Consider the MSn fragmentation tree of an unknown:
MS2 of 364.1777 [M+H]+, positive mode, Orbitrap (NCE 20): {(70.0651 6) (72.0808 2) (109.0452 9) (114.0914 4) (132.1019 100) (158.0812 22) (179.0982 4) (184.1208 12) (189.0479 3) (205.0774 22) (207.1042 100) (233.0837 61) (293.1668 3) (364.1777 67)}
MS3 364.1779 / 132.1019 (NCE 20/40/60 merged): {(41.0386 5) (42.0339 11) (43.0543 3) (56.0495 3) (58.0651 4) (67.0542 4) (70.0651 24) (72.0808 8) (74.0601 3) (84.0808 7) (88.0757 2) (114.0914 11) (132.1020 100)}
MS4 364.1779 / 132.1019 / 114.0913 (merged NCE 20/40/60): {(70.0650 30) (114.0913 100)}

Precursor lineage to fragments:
C17H23FN5O3+, minus C11H9FN4O gives C6H14NO2+, minus H2O gives C6H12NO+
Formula: C17H22FN5O3
Smiles: Cc1c(NC(=O)N2CC(C)OC(CO)C2)nnn1Cc1cccc(F)c1
